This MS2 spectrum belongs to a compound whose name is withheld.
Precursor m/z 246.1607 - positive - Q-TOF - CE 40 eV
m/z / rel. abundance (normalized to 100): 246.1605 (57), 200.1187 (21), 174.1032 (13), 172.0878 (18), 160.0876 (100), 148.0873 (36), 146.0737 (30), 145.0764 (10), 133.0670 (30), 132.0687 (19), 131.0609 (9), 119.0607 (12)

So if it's [M+H]+, the molecule itself is 246.1607 - 1.0073 = 245.1534 Da.
Candidates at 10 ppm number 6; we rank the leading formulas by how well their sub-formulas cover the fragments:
C14H19N3O +2.5 ppm, 90%
C7H16FN9 +8.8 ppm, 76%
C11H20FN3O2 -2.2 ppm, 20%
C9H19F4N3 +7.8 ppm, 13%
Best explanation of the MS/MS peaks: C14H19N3O (+2.5 ppm, RDBE 7).
Candidate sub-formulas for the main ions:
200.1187 C12H14N3+, loss of C2H6O
172.0878 C10H10N3+, loss of C4H10O
160.0876 C9H10N3+, loss of C5H10O
148.0873 C8H10N3+, loss of C6H10O
132.0687 C8H8N2+, loss of C6H12NO
Fragmentation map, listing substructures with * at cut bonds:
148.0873 *N(*)c1nc2ccccc2n1C
132.0687 *c1nc2ccccc2n1C
Answer: C14H19N3O, Cn1c(N2CCC(CO)CC2)nc2ccccc21
